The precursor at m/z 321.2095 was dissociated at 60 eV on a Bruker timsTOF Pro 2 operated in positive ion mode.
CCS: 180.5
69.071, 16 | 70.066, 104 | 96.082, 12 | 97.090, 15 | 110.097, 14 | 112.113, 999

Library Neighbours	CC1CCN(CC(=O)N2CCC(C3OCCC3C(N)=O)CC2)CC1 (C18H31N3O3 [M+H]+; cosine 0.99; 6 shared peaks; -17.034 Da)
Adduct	[M+H]+
Formula	C17H25FN4O
Smiles	CC1CCN(CC(=O)N2CCN(c3ccc(F)cn3)CC2)CC1
Name	1-[4-(5-fluoropyridin-2-yl)piperazin-1-yl]-2-(4-methylpiperidin-1-yl)ethan-1-one
